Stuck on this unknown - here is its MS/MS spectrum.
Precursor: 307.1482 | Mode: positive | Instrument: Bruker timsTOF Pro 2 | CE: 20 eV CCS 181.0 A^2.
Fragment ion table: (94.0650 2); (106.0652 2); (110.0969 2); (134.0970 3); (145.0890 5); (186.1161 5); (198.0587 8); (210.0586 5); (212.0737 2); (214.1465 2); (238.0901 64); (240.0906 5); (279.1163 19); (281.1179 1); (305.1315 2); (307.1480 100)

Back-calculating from [M+H]+, 307.1482 - 1.0073 yields a neutral mass of 306.1409 Da.
Formula: C16H22N2O2S, +2.4 ppm, RDBE 7 (one of 32 candidates at 10 ppm).
Assigned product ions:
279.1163 C14H19N2O2S+, loss of ethylene (C2H4)
238.0901 C12H16NO2S+, loss of C4H7N
210.0586 C10H12NO2S+, loss of C6H11N
198.0587 C9H12NO2S+, loss of C7H11N
186.1161 C12H14N2+, loss of C4H9O2S
Spectrum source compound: CCS(=O)(=O)c1ccc(N2CCC(N3CC=CC3)C2)cc1, C16H22N2O2S.
